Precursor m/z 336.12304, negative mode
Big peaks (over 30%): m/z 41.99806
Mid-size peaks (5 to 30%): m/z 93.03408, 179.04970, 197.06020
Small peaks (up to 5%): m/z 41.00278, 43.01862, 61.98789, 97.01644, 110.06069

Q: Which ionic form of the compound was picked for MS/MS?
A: [M-H]-
Q: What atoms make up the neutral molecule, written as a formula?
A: C20H19NO4
Q: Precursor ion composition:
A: C20H18NO4-
Q: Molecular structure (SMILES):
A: C1(NC(=O)c2ccccc2-c2ccccc2C(=O)O)CC2CCC1O2
Q: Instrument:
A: Orbitrap ID-X
Q: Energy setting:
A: 60% (normalized)
